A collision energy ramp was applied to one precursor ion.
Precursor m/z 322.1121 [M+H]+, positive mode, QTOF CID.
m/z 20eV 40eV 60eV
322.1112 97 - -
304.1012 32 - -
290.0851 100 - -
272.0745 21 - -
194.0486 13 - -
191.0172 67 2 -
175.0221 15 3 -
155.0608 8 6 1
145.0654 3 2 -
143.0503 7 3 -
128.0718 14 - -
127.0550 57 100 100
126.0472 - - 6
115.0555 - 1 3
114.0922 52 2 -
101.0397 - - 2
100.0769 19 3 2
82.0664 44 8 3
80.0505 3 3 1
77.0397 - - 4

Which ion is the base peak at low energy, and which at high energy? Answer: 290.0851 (C15H16NO3S+) and 127.0550 (C10H7+), respectively.
1. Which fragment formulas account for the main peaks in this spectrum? 304.1012 C16H18NO3S+, 290.0851 C15H16NO3S+, 272.0745 C15H14NO2S+, 194.0486 C6H12NO4S+, 191.0172 C10H7O2S+, 175.0221 C10H7OS+, 128.0718 C6H10NO2+, 127.0550 C10H7+
2. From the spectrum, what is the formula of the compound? C16H19NO4S
3. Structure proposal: COC1CC(CO)N(S(=O)(=O)c2cccc3ccccc23)C1
